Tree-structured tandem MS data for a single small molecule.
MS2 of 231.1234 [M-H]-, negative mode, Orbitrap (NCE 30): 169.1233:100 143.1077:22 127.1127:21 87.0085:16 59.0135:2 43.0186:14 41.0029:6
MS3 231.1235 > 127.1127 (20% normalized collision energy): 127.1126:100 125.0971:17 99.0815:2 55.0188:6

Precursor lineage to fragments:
C11H19O5- -(C3H4O4)-> C8H15O-
- Proposed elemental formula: C11H20O5
- Connectivity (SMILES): CCCCCCC(C(=O)O)C(O)CC(=O)O
